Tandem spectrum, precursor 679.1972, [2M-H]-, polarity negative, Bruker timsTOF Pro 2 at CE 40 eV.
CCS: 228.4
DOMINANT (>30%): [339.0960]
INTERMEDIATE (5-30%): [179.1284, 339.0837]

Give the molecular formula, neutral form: C14H20N4O2S2. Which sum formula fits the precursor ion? C28H39N8O4S4-.
